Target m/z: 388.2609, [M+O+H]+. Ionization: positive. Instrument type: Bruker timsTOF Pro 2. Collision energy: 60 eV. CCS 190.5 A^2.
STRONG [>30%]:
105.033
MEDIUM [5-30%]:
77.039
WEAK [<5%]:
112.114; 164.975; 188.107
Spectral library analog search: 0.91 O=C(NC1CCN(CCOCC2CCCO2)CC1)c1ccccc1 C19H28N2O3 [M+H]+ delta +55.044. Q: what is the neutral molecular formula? C22H33N3O2. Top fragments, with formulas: 105.033 C7H5O+, 77.039 C6H5+. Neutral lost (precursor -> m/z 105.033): C15H29N3O2. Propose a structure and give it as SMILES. C1(CCN(C)C)CCN(C(=O)C2CCCCN2C(=O)c2ccccc2)CC1.
